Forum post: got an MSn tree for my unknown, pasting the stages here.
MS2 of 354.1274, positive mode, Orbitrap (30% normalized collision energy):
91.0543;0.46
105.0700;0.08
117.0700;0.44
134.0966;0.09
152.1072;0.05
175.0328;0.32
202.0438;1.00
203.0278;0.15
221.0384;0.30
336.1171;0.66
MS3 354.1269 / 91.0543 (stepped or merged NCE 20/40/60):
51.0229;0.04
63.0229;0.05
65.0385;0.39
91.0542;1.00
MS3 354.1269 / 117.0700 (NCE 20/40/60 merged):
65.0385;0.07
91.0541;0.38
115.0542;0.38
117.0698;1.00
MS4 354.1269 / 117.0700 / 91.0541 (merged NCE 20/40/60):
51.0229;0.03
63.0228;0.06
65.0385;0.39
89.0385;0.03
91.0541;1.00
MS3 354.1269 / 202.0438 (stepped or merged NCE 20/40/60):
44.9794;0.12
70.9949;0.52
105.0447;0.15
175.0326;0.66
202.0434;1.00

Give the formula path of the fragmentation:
C19H20N3O2S+, minus C12H13N3O2S gives C7H7+
C19H20N3O2S+, minus C10H11N3O2S gives C9H9+, minus C2H2 gives C7H7+
C19H20N3O2S+, minus C9H12O2 gives C10H8N3S+
So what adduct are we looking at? [M+H]+. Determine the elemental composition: C19H19N3O2S. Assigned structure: c1cccc(CC(CO)NC(=O)Cc2csc(-c3ccccn3)n2)c1.
